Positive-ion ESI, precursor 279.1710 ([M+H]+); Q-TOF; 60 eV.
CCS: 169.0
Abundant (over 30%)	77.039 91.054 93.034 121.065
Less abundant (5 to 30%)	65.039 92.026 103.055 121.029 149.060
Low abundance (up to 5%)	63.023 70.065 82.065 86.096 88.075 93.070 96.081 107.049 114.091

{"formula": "C15H22N2O3", "groups": "amide; tertiary amine; benzene ring; morpholine", "smiles": "CCOc1cccc(C(=O)NCC2CN(C)CCO2)c1"}
